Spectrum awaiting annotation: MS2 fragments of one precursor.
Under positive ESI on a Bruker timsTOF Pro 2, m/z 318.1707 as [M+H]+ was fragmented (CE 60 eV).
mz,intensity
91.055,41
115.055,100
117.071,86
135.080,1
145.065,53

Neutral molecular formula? C18H23NO4
SMILES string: O=C(O)CCN(CC1CCCO1)C(=O)c1ccc2c(c1)CCC2
